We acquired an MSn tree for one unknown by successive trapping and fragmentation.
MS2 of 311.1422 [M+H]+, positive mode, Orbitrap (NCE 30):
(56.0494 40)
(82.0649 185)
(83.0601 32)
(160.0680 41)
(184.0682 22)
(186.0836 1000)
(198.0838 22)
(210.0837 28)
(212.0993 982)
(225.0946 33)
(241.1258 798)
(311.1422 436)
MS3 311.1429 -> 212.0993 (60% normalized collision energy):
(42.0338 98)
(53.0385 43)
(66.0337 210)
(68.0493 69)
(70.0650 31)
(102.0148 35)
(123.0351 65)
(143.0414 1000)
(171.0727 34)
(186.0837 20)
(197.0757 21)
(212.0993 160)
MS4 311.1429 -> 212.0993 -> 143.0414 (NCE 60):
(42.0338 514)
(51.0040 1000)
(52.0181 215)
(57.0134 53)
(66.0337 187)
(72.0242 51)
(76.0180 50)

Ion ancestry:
C13H17F2N6O+ -(C3H5N3O)-> C10H12F2N3+ -(C4H7N)-> C6H5F2N2+
{"formula": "C13H16F2N6O", "smiles": "Cc1nc(C(F)F)cc(N2CCN(Cc3ncon3)CC2)n1"}
